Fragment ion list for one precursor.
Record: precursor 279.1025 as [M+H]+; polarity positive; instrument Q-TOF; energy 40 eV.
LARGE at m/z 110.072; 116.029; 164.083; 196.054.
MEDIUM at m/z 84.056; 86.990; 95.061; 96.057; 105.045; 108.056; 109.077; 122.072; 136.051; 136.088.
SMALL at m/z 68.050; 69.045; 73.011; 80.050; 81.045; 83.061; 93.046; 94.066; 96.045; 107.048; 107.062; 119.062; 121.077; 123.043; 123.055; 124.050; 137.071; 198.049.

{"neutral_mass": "278.0950", "fragments": "196.054 C8H10N3OS+, 164.083 C8H10N3O+, 116.029 C3H6N3S+, 110.072 C5H8N3+, 108.056 C5H6N3+", "formula": "C11H14N6OS", "groups": "lactam, thioether, pyrazole", "smiles": "Cn1cc(N2CCC(Sc3ncnn3C)C2=O)cn1"}
